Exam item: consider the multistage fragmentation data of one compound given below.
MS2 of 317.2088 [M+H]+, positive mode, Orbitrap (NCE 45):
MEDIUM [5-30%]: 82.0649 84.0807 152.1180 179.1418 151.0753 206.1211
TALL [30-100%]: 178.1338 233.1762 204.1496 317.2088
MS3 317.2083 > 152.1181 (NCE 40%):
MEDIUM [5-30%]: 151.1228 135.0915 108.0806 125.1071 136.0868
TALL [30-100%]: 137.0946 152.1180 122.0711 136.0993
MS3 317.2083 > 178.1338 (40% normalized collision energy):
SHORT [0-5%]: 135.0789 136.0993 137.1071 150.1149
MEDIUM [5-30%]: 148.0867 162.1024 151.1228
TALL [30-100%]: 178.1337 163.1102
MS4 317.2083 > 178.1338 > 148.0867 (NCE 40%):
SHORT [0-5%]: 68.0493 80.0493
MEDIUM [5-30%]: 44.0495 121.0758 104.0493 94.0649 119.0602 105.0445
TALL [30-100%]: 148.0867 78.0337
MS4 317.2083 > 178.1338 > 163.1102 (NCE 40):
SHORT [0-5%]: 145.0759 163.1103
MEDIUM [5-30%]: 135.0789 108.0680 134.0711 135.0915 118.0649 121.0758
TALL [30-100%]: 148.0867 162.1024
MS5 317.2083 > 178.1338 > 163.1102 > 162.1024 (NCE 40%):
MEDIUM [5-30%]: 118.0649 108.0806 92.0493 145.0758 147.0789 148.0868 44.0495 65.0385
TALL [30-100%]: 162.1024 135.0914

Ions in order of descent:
C16H25N6O+ -(C8H11N3O)-> C8H14N3+
C16H25N6O+ -(C6H9N3O)-> C10H16N3+ -(C2H6)-> C8H10N3+
C16H25N6O+ -(C6H9N3O)-> C10H16N3+ -(CH3)-> C9H13N3+ -(H)-> C9H12N3+
Question: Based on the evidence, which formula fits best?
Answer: C16H24N6O
Question: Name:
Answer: 4-tert-butyl-6-{4-[(3-methyl-1,2,4-oxadiazol-5-yl)methyl]piperazin-1-yl}pyrimidine
Question: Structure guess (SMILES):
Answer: Cc1noc(CN2CCN(c3cc(C(C)(C)C)ncn3)CC2)n1
